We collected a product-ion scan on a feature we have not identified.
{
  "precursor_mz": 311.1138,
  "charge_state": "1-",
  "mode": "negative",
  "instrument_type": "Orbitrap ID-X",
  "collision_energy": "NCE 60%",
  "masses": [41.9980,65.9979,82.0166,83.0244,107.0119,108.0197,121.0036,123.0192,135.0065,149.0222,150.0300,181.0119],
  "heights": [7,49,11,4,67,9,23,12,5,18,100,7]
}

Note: [M-H]- assumed; M = 311.1138 + 1.0073 = 312.1211 Da.
23 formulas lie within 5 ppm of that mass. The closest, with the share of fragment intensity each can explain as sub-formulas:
C10H17N8O2P -0.4 ppm, 98%
C11H16F4N4O2 +0.4 ppm, 58%
C9H13FN10O2 +1.2 ppm, 98%
C16H16N4O3 -3.7 ppm, 98%
C12H12N10O +4.9 ppm, 47%
Equal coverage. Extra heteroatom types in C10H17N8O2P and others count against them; C16H16N4O3 stands (-3.7 ppm, RDBE 11).
Proposed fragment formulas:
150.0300 C6H4N3O2-, loss of C10H11NO
149.0222 C6H3N3O2-, loss of C10H12NO
121.0036 C5HN2O2-, loss of C11H14N2O
108.0197 C4H2N3O-, loss of C12H13NO2
107.0119 C4HN3O-, loss of C12H14NO2
Substructure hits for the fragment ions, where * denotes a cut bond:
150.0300 *n1cnc2onc(C)c2c1=O
149.0222 *n1cnc2onc(C)c2c1=O
We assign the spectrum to N-(4-ETHYLPHENYL)-2-{3-METHYL-4-OXO-4H,5H-[1,2]OXAZOLO[5,4-D]PYRIMIDIN-5-YL}ACETAMIDE, formula C16H16N4O3, SMILES CCc1ccc(NC(=O)Cn2cnc3onc(C)c3c2=O)cc1.
